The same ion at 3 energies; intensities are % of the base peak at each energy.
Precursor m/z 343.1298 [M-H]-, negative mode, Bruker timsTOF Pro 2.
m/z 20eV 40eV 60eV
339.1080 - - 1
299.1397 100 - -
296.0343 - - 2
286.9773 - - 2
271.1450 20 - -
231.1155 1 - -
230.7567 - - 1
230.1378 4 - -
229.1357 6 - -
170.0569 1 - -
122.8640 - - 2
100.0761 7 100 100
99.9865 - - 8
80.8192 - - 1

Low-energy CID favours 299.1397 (C17H19N2O3-), whereas high-energy CID favours 100.0761 (C5H10NO-).
fragments	299.1397 C17H19N2O3-, 271.1450 C16H19N2O2-, 100.0761 C5H10NO-
formula	C18H20N2O5
smiles	CC(=O)N(Cc1ccc(NC(=O)c2cc(C(=O)O)co2)cc1)C(C)C
